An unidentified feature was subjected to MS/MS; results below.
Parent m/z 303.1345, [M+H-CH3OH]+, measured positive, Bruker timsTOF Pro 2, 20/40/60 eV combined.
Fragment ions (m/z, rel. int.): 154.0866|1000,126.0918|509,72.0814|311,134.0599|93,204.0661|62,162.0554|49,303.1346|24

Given [M+H-CH3OH]+, one obtains M = 303.1345 + 31.0189 = 334.1534 Da.
Note: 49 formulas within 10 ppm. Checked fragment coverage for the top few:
C10H22N8O3S -0.4 ppm, 100%
C17H22N2O5 +1.7 ppm, 100%
C11H23N6O4P +4.8 ppm, 100%
Result: C17H22N2O5 (+1.7 ppm, RDBE 8). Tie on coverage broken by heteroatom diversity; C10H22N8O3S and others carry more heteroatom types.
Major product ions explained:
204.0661 C11H10NO3+, loss of C5H9NO
162.0554 C9H8NO2+, loss of C7H11NO2
154.0866 C8H12NO2+, loss of C8H7NO2
134.0599 C8H8NO+, loss of C8H11NO3
126.0918 C7H12NO+, loss of C9H7NO3
72.0814 C4H10N+, loss of C12H9NO4
Formula C17H22N2O5 - structure COC(=O)C(C)(C)N(C)C(=O)CCN1C(=O)COc2ccccc21.
